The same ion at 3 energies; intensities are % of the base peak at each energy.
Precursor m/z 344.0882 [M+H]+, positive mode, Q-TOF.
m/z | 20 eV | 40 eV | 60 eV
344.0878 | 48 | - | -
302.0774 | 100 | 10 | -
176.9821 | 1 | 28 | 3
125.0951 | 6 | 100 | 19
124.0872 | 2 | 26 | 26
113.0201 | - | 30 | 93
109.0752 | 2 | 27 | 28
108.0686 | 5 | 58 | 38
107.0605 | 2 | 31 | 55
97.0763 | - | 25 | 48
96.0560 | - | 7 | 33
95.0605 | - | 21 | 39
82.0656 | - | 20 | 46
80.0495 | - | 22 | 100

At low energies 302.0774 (C12H14F2N3O2S+) dominates the spectrum; 80.0495 (C5H6N+) does so at high energies.
fragments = 302.0774 C12H14F2N3O2S+, 176.9821 C6H3F2O2S+, 124.0872 C6H10N3+, 113.0201 C6H3F2+, 109.0752 C6H9N2+, 108.0686 C6H8N2+, 107.0605 C6H7N2+, 97.0763 C5H9N2+
formula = C14H15F2N3O3S
smiles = c1cc(S(=O)(=O)N2CCC(c3noc(C)n3)CC2)cc(F)c1F
